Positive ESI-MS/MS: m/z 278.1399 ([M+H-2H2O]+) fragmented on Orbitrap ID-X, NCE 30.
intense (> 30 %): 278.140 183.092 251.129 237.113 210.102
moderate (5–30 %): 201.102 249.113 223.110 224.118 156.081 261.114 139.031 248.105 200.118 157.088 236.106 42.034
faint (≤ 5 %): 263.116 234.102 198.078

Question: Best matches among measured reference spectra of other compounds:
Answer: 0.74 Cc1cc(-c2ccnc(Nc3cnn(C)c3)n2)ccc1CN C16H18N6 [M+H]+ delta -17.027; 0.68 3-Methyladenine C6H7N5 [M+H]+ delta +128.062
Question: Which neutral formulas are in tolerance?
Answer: C16H19N5O2 (-0.4 ppm), C15H23NO6 (+3.9 ppm), C13H20FN5O3 (-4.0 ppm); 13 CHNOPSFCl formulas within 5 ppm
Question: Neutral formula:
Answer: C16H19N5O2
Question: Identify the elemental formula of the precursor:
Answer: C16H16N5+
Question: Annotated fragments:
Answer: 42.034 C2H4N+
Question: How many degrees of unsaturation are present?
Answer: 10
Question: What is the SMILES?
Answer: c1(C(=O)NCCn2cc(-c3ccoc3)cn2)c(C)nn(C)c1C
